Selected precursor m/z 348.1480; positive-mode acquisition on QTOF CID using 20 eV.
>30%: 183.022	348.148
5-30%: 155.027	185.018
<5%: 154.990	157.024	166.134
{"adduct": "[M+H]+", "neutral_mass": "347.1401", "formula": "C18H22ClN3O2", "fragments": "183.022 C9H8ClO2+; 155.027 C8H8ClO+", "groups": "amide, benzene ring, pyrrolidine, pyrazole, aryl chloride", "smiles": "CCOc1cc(Cl)ccc1C(=O)N1CCC(Cc2cnn(C)c2)C1"}
